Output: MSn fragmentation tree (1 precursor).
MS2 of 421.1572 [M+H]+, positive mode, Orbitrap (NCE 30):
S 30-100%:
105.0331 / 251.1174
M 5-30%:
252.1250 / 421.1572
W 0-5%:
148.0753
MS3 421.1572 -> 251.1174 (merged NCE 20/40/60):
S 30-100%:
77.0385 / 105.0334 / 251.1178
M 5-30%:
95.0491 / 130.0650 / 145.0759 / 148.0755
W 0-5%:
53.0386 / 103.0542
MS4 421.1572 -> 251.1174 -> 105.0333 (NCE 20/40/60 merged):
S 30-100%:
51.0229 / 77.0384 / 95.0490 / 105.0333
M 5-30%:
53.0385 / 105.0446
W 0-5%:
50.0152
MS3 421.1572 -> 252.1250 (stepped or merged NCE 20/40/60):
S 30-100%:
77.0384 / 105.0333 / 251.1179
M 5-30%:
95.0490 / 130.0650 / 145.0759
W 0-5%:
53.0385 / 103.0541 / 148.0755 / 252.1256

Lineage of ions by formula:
C24H25N2O3S+ -(C8H10O2S)-> C16H15N2O+ -(C9H10N2)-> C7H5O+
C24H25N2O3S+ -(C8H9O2S)-> C16H16N2O+
Give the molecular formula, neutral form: C24H24N2O3S
Suggested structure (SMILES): Cc1ccc(C)c(S(=O)(=O)Nc2ccc3c(c2)CCCN3C(=O)c2ccccc2)c1
